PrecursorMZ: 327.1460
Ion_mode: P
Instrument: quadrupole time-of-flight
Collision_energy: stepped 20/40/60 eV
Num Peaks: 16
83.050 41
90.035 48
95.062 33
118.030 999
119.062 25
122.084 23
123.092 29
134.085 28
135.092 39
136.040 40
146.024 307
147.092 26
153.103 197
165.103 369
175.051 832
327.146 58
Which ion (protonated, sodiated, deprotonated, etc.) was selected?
[M+H]+
Which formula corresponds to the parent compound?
C17H18N4O3
Q: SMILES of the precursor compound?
Cn1nccc1C1OCCC1CNC(=O)c1nccc2occc12
